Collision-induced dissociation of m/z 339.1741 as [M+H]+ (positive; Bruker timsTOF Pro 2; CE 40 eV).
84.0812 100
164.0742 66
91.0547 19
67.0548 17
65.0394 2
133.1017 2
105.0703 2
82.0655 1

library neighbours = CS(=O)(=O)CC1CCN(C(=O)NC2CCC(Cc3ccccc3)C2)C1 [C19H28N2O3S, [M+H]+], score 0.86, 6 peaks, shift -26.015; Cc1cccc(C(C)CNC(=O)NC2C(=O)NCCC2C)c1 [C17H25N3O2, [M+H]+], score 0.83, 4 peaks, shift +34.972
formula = C17H26N2O3S
fragments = 164.0742 C6H14NO2S+, 91.0547 C7H7+, 84.0812 C5H10N+
rdbe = 6
groups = sulfone; urea; benzene ring
smiles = CC(NC(=O)NCC1(S(C)(=O)=O)CCC1)C(C)c1ccccc1
